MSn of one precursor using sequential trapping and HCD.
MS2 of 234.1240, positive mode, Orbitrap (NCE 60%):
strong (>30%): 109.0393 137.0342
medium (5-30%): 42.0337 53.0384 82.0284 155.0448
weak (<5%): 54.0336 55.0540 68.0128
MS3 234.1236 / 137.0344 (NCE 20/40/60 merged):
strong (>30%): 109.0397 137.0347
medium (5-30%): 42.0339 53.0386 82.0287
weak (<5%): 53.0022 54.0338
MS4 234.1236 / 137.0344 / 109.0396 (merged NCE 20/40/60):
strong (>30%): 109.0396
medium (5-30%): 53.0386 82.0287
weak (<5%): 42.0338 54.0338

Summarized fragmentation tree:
C12H16N3O2+, minus C6H11N gives C6H5N2O2+, minus CO gives C5H5N2O+
- Adduct: [M+H-H2O]+
- Anyone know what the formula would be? C12H17N3O3
- Annotated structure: CC1CCN(C(=O)c2c(C(=O)O)cnn2C)CC1
